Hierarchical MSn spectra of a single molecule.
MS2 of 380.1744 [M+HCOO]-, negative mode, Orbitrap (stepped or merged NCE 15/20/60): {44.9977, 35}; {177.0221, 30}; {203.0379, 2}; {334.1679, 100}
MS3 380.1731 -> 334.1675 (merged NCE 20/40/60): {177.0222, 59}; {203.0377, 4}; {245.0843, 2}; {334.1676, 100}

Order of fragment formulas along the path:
C19H27ClN3O3- -(CH2O2)-> C18H25ClN3O-
Empirical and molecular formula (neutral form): C18H26ClN3O
What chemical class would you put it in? Aminoquinolines and derivatives
What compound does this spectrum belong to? Hydroxychloroquine
Which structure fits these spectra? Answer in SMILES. CCN(CCO)CCCC(C)Nc1ccnc2cc(Cl)ccc12
